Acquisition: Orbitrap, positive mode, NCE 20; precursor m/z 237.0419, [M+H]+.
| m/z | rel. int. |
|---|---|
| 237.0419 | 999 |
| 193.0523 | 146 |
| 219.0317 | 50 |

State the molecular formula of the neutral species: C11H9ClN2O2
What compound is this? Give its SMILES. Cc1nn(-c2ccc(Cl)cc2)cc1C(=O)O
